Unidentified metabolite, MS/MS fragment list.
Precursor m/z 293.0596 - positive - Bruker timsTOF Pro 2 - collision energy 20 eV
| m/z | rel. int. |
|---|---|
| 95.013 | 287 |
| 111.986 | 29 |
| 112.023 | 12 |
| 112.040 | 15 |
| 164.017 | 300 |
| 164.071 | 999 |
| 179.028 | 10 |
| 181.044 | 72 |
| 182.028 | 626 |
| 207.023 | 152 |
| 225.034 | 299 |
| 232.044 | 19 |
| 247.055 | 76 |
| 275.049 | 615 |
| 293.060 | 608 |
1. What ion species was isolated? [M+H]+
2. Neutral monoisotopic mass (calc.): 292.0518
3. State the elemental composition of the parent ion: C13H13N2O4S+
4. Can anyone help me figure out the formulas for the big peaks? 275.049 C13H11N2O3S+, 247.055 C12H11N2O2S+, 225.034 C9H9N2O3S+, 207.023 C9H7N2O2S+, 182.028 C8H8NO2S+, 164.071 C9H10NO2+, 164.017 C8H6NOS+, 95.013 C5H3O2+
5. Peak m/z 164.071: C9H10NO2+
6. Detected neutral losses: H2O (water) to 275.049, CH2O2 (formic acid (or H2O + CO)) to 247.055
7. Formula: C13H12N2O4S
8. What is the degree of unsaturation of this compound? 9
9. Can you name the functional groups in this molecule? carboxylic acid, amide, pyrrolidine, furan, thiazole
10. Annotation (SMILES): O=C(O)c1csc(C2CCCN2C(=O)c2ccco2)n1
